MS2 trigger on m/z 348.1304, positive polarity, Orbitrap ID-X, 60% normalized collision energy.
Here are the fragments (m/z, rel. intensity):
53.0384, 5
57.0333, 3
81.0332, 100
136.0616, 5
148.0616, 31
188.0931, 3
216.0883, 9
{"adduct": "[M+H]+", "formula": "C15H17N5O5", "class": "Nucleosides, nucleotides, and analogues > Purine nucleosides", "np_class": "Alkaloids > Pseudoalkaloids", "groups": "alcohol, furan, imidazole, pyrimidine", "smiles": "OCC1OC(n2cnc3c(NCc4ccco4)ncnc32)C(O)C1O", "name": "Kinetin riboside", "main_genus": "Cocos"}
